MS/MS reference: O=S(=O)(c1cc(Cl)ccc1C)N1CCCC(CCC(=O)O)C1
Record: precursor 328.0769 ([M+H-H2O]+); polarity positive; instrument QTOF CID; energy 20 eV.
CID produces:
mz=328.0773 int=100 C15H19ClNO3S+;
mz=284.0516 int=81 C13H15ClNO2S+;
mz=188.9779 int=36 C7H6ClO2S+;
mz=153.0227 int=2;
mz=125.0160 int=44 C7H6Cl+;
mz=122.0972 int=3 C8H12N+;
mz=111.1044 int=3 C7H13N+
